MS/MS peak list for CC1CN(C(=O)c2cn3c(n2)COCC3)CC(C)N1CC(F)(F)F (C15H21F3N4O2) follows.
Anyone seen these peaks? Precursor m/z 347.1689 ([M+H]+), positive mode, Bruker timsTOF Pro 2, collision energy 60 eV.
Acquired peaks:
79.029	7	C4H3N2+
107.024	57	C5H3N2O+
125.036	3	C5H5N2O2+
151.051	100	C7H7N2O2+
Ion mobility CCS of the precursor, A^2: 178.9
